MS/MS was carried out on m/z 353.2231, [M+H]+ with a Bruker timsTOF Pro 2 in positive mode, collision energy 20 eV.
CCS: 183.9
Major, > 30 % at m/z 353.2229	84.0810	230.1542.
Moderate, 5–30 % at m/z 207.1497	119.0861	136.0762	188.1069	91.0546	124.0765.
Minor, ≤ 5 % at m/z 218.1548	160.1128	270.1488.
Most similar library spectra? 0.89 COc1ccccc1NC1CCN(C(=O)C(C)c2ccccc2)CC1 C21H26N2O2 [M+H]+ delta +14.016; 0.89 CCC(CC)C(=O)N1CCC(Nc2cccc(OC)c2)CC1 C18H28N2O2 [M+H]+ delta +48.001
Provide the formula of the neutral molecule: C22H28N2O2
Fragmentation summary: 230.1542 C15H20NO+, 207.1497 C12H19N2O+, 188.1069 C12H14NO+, 136.0762 C8H10NO+, 124.0765 C7H10NO+, 119.0861 C9H11+, 91.0546 C7H7+, 84.0810 C5H10N+
What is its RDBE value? 10
Proposed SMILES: CCC(C(=O)N1CCC(Nc2cccc(OC)c2)CC1)c1ccccc1
